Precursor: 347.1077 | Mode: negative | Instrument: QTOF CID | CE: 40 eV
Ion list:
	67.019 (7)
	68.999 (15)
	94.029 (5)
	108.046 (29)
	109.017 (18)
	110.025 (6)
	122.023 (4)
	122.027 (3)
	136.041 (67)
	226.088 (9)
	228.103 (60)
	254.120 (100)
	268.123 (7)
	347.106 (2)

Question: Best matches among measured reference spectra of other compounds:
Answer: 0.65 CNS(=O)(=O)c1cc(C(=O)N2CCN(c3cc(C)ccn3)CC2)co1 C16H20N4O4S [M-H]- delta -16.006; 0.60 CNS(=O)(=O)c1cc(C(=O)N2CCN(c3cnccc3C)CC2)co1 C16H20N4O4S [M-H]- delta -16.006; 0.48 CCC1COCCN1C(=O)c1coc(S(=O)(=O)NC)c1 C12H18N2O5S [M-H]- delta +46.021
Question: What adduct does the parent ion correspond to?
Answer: [M-H]-
Question: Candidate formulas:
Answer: C17H20N2O4S (+1.7 ppm), C10H17FN8O3S (+6.1 ppm), C13H13F5N6 (+8.0 ppm), C17H17FN2O5 (+8.1 ppm); 92 CHNOPSFCl formulas within 10 ppm
Question: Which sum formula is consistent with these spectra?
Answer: C17H20N2O4S
Question: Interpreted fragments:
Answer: 254.120 C16H16NO2-, 228.103 C14H14NO2-, 226.088 C14H12NO2-, 136.041 C7H6NO2-, 110.025 C5H4NO2-, 109.017 C5H3NO2-, 108.046 C6H6NO-, 67.019 C4H3O-
Question: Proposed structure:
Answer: CNS(=O)(=O)c1cc(C(=O)N2CCC(c3ccccc3C)C2)co1
